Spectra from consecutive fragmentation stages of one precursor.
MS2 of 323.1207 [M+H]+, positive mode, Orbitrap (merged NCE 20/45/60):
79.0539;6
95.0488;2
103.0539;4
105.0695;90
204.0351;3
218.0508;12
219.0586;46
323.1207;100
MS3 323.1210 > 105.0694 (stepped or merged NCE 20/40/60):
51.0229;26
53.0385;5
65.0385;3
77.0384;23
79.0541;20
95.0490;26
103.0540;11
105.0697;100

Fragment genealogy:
C19H19N2OS+ -(C11H10N2OS)-> C8H9+
1. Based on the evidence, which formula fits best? C19H18N2OS
2. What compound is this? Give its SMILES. COc1ccc(-c2ccc(SCc3ccccc3C)nn2)cc1
